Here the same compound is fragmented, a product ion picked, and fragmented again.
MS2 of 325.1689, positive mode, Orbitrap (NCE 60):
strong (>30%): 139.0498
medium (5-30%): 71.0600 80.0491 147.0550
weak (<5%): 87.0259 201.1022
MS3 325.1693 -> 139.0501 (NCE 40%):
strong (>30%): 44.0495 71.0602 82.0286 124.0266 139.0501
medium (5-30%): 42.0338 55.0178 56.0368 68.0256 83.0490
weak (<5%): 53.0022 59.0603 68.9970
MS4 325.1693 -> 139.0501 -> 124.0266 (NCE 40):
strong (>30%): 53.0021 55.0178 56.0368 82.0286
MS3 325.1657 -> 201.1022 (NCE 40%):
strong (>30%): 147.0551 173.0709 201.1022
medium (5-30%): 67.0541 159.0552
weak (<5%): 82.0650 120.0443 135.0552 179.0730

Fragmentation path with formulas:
C15H25N4O2S+ -(C9H18N2S)-> C6H7N2O2+ -(CH3)-> C5H4N2O2+
Ion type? [M+H]+
Write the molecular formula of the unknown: C15H24N4O2S
Predicted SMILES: COc1nn(C)cc1C(=O)N1CCCN(C2CCSC2)CC1
